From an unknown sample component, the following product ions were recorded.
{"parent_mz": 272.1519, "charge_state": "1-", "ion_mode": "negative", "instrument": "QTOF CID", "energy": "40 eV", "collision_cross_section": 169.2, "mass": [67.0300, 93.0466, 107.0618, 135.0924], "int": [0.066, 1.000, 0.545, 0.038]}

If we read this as [M-H]-, the neutral should be 272.1519 + 1.0073 = 273.1592 Da.
A 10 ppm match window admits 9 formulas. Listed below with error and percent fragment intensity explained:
C14H19N5O +0.8 ppm, 100%
C11H20FN5O2 -3.4 ppm, 100%
C12H24N3O2P -5.3 ppm, 100%
C13H24ClN3O -5.9 ppm, 100%
Fragment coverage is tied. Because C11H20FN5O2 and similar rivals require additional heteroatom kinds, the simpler C14H19N5O is chosen (+0.8 ppm; RDBE 8).
Main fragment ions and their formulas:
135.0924 C8H11N2-, loss of C6H7N3O
93.0466 C5H5N2-, loss of C9H13N3O
67.0300 C3H3N2-, loss of C11H15N3O
Putative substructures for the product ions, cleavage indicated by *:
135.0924 *c1cnc(C)nc1C(C)C
93.0466 *C(C)c1cn[nH]c1
67.0300 *c1cn[nH]c1
Everything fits 2-methyl-4-(propan-2-yl)-N-[1-(1H-pyrazol-4-yl)ethyl]pyrimidine-5-carboxamide, C14H19N5O, SMILES Cc1ncc(C(=O)NC(C)c2cn[nH]c2)c(C(C)C)n1.
